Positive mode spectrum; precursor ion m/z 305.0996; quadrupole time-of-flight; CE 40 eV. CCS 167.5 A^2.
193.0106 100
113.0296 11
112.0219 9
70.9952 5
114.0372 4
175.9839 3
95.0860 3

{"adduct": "[M+H]+", "formula": "C12H20N2O3S2", "smiles": "Cc1nc(C)c(S(=O)(=O)NC2CCCC2(C)CO)s1", "name": "N-[2-(hydroxymethyl)-2-methylcyclopentyl]-2,4-dimethyl-1,3-thiazole-5-sulfonamide"}
